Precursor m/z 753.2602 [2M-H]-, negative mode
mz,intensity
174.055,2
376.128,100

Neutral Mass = 377.1351
Formula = C19H18F3N3O2
Instrument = Bruker timsTOF Pro 2
Collision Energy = 40 eV
Ccs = 250.2
